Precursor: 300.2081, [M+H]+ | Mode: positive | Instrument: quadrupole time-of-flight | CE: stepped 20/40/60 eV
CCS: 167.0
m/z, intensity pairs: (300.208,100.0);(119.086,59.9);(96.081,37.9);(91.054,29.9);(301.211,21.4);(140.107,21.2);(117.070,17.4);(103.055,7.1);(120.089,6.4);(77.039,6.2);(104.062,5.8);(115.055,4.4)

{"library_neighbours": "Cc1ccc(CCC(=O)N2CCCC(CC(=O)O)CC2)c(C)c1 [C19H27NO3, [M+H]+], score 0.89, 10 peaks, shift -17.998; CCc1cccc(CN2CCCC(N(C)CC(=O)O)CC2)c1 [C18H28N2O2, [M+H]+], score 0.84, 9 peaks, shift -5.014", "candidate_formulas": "C18H25N3O (+3.5 ppm), C13H25F4N3 (+7.9 ppm), C11H22FN9 (+8.7 ppm); 11 CHNOPSFCl formulas within 10 ppm", "formula": "C18H25N3O", "fragments": "119.086 C9H11+; 117.070 C9H9+; 103.055 C8H7+; 96.081 C6H10N+; 91.054 C7H7+", "rdbe": "8", "groups": "tertiary amine; benzene ring; piperidine", "smiles": "CCc1ccccc1Cc1noc(CC2CCN(C)CC2)n1"}
